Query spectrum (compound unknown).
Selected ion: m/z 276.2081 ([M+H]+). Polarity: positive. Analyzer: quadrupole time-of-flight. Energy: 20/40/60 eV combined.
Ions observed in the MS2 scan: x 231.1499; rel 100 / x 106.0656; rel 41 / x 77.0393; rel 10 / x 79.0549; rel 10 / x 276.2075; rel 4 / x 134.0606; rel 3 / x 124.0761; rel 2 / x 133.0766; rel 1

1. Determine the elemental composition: C16H25N3O
2. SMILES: C(C1CCCCN1C(=O)c1ccc(C)c(C)n1)N(C)C
